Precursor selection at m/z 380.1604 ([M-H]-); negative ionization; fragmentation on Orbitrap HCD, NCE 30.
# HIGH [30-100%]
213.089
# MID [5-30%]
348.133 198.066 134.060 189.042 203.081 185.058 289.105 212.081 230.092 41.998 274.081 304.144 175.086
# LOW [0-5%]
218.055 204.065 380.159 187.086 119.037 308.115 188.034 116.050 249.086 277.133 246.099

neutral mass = 381.1689
precursor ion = C21H22N3O4-
fragments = 348.133 C20H18N3O3-, 203.081 C11H11N2O2-, 198.066 C11H8N3O-, 189.042 C10H7NO3-, 134.060 C8H8NO-
neutral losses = CH4O (methanol) to 348.133
diagnostic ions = 41.998 = cyanate
formula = C21H23N3O4
rdbe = 12
groups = ester, amide, methoxy, benzene ring, pyridine
name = EiM08-20111
smiles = COC(=O)C(Cc1ccccc1)NC(=O)c1cc(C(C)C)nc2onc(C)c12
